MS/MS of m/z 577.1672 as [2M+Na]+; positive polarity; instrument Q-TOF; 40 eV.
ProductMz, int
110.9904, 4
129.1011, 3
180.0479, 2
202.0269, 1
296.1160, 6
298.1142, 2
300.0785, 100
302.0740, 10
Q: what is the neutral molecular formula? C13H15N3O2S. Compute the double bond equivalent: 8. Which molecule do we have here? 5-ethyl-3-[1-(thiophene-3-carbonyl)pyrrolidin-2-yl]-1,2,4-oxadiazole. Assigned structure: CCc1nc(C2CCCN2C(=O)c2ccsc2)no1.
